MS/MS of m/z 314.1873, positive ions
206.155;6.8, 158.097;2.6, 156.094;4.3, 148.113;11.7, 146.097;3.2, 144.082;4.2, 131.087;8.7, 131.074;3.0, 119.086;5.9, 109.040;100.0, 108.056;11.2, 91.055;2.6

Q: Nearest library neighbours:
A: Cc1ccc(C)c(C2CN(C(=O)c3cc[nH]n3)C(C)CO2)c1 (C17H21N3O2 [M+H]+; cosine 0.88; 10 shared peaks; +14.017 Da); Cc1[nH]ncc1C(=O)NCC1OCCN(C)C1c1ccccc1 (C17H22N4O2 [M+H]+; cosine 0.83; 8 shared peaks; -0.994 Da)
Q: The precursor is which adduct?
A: [M+H]+
Q: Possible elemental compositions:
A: C12H29Cl2N5 (+0.1 ppm), C15H24FN3O3 (-0.5 ppm), C18H23N3O2 (+3.2 ppm); 26 CHNOPSFCl formulas within 10 ppm
Q: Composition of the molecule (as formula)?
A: C18H23N3O2
Q: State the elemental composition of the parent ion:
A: C18H24N3O2+
Q: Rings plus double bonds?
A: 9
Q: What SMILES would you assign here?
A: Cc1ccc(C)c(C2CN(C(=O)c3cc(C)n[nH]3)C(C)CO2)c1
Q: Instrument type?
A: Bruker timsTOF Pro 2
Q: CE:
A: 40 eV
Q: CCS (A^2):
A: 168.8
